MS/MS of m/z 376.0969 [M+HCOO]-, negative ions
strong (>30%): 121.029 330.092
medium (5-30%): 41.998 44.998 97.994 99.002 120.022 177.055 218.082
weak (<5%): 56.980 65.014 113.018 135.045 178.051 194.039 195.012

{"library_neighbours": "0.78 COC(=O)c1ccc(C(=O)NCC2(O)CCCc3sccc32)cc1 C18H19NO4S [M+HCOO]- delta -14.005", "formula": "C16H17N3O3S", "precursor_ion": "C17H18N3O5S-", "neutral_losses": "CH2O2 (formic acid from the adduct) to 330.092", "smiles": "COC(=O)c1ccc(C(=O)NC2CCN(c3nccs3)C2)cc1", "instrument": "Orbitrap ID-X, MSn scans merged into one pseudo-MS2", "collision_energy": "NCE 15/20/40/60 merged"}
